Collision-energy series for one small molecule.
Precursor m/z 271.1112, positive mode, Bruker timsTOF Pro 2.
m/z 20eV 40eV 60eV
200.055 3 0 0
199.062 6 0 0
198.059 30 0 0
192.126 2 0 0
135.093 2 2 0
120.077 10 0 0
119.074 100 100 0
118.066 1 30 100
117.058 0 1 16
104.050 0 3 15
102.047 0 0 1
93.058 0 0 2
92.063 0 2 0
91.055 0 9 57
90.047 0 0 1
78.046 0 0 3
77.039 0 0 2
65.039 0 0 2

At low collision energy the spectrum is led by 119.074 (C8H9N+); at high energy, 118.066 (C8H8N+) takes over.
Adduct: [M+H]+
Fragments: 198.059 C9H12NO2S+; 119.074 C8H9N+; 118.066 C8H8N+; 117.058 C8H7N+; 91.055 C7H7+
Formula: C12H18N2O3S
Smiles: O=S(C)(=O)Nc1ccccc1C(C)NC(=O)CC
